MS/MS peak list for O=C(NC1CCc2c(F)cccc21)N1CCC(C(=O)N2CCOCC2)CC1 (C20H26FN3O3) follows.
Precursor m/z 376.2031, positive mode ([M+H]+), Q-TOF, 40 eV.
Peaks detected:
{"moz": [70.029,84.080,88.076,110.060,112.076,114.055,135.061,138.055,182.118,197.130,225.124],
 "int": [4,3,18,13,10,28,47,5,100,5,88]}
CCS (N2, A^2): 190.6
